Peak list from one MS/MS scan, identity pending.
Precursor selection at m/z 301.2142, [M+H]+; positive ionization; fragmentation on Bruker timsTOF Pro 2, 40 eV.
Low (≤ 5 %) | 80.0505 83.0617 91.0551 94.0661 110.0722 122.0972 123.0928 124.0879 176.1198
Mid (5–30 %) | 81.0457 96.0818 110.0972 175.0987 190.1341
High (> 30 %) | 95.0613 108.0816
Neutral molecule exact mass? 300.2062. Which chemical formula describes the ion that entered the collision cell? C16H25N6+. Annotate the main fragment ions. 108.0816 C7H10N+; 95.0613 C5H7N2+; 81.0457 C4H5N2+. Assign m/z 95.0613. C5H7N2+. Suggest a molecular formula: C16H24N6. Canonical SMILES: Cn1ccnc1CN(Cc1cc[nH]n1)C1CC12CCNCC2. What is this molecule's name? N-[(1-methyl-1H-imidazol-2-yl)methyl]-N-[(1H-pyrazol-3-yl)methyl]-6-azaspiro[2.5]octan-1-amine.
